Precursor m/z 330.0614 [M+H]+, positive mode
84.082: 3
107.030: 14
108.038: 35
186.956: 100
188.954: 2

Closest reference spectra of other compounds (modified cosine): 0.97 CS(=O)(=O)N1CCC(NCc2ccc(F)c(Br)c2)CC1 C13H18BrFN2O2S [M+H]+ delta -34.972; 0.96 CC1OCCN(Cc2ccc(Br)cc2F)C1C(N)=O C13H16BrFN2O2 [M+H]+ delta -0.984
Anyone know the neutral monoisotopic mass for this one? 329.0539
Which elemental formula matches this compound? C13H17BrFN3O
Can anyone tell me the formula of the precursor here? C13H18BrFN3O+
Formula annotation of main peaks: 186.956 C7H5BrF+, 108.038 C7H5F+, 107.030 C7H4F+
What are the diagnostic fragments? 84.082 = tetrahydropyridinium (piperidine type)
Which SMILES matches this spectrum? NC(=O)N1CCC(NCc2cc(Br)ccc2F)CC1
Instrument: Bruker timsTOF Pro 2
Which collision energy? 60 eV
Collision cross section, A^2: 165.7
